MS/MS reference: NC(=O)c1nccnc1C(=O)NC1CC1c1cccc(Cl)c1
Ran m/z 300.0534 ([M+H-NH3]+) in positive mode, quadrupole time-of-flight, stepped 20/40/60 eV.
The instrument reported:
high, >30%: m/z 115.055 / 116.062 / 151.031
mid, 5-30%: m/z 89.040 / 125.015
low, <5%: m/z 149.016
Collision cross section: 171.3
